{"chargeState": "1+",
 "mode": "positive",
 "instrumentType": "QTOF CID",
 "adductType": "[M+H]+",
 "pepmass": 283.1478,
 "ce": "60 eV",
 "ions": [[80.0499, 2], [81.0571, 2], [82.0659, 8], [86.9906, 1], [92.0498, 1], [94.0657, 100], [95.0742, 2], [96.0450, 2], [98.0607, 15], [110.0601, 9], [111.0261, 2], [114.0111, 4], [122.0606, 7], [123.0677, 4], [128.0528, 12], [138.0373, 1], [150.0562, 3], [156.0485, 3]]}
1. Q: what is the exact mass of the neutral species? 282.1402
2. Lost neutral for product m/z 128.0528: C8H13NO2
3. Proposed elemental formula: C14H22N2O2S
4. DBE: 5
5. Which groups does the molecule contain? amide, lactam, thioether
6. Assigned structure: C(C)C1(NC(=O)C2CSC3(C)CCC(=O)N23)CCC1
